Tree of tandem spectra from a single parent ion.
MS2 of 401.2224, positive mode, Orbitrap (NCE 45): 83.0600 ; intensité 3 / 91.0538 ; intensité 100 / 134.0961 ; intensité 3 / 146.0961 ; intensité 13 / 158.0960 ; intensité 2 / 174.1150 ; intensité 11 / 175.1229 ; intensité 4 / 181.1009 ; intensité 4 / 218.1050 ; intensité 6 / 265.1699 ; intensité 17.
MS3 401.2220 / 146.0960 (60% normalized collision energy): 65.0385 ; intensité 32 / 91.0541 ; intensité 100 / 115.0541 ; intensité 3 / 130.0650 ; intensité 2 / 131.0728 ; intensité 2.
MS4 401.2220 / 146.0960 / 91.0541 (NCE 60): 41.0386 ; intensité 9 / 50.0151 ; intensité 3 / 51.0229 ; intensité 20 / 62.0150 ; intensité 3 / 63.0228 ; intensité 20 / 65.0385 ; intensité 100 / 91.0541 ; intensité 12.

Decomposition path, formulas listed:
C26H29N2O2+, minus C16H17NO2 gives C10H12N+, minus C3H5N gives C7H7+
Adduct	[M+H]+
Formula	C26H28N2O2
Smiles	O=C(OCc1ccccc1)C1CN(Cc2ccccc2)CCN1Cc1ccccc1
